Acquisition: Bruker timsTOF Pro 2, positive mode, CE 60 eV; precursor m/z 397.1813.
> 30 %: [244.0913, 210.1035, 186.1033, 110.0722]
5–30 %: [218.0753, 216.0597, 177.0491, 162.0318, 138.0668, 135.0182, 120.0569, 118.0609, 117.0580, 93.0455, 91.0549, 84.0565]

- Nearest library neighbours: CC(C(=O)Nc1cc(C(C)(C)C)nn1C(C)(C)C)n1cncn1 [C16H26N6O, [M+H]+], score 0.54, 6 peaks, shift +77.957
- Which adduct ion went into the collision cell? [M+H]+
- Neutral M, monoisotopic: 396.1732
- Candidate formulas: C20H24N6OS (+2.0 ppm), C25H26F2S (+4.3 ppm), C10H25F4N8O2P (-8.6 ppm); 107 CHNOPSFCl formulas within 10 ppm
- Provide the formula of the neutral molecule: C20H24N6OS
- Can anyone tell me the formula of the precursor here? C20H25N6OS+
- Determine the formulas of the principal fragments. 244.0913 C13H14N3S+; 218.0753 C11H12N3S+; 186.1033 C11H12N3+; 138.0668 C6H8N3O+; 120.0569 C6H6N3+; 110.0722 C5H8N3+; 93.0455 C5H5N2+; 84.0565 C3H6N3+
- Determine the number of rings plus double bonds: 12
- Title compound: 2-[(5-cyclopropyl-1-phenyl-1H-1,2,4-triazol-3-yl)sulfanyl]-N-[1-(propan-2-yl)-1H-pyrazol-5-yl]propanamide
- Which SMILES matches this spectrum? CC(Sc1nc(C2CC2)n(-c2ccccc2)n1)C(=O)Nc1ccnn1C(C)C
